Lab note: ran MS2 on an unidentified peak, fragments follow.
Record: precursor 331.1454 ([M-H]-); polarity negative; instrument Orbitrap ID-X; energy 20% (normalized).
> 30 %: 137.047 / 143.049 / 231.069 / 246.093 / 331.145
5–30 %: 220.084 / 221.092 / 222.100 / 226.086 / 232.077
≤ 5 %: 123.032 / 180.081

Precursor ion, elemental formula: C18H20FN2O3-. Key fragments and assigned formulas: 226.086 C14H12NO2-, 222.100 C11H14N2O3-, 221.092 C11H13N2O3-, 220.084 C11H12N2O3-, 137.047 C7H7NO2-. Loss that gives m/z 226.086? C4H8FNO. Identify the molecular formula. C18H21FN2O3. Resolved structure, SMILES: Cc1cc(=O)c(OCc2ccccc2F)cn1CC(=O)NC(C)C.
